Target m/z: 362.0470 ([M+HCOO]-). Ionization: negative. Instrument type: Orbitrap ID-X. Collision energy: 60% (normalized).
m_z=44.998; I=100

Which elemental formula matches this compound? C13H16ClNO4S. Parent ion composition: C14H17ClNO6S-. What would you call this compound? 2-(4-chlorophenoxy)-N-(1,1-dioxidotetrahydrothiophen-3-yl)-N-methylacetamide. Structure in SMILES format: CN(C(=O)COc1ccc(Cl)cc1)C1CCS(=O)(=O)C1.
